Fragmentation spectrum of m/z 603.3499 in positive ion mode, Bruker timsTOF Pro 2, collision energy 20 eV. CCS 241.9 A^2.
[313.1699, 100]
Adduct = [2M+Na]+
Formula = C14H24F2N2O2
